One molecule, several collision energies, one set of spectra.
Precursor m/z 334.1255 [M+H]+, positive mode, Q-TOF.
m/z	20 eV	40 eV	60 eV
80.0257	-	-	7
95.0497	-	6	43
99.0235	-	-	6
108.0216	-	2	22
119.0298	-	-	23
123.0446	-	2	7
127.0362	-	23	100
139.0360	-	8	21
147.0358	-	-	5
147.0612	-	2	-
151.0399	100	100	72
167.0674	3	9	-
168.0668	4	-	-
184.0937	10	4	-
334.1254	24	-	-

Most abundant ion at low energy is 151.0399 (C8H7O3+); at high energy it is 127.0362 (C7H5F2+).
Proposed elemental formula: C18H17F2NO3
Tentative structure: COc1ccc(C(=O)NCC2(c3ccc(F)cc3F)CC2)c(O)c1
What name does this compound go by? N-{[1-(2,4-difluorophenyl)cyclopropyl]methyl}-2-hydroxy-4-methoxybenzamide
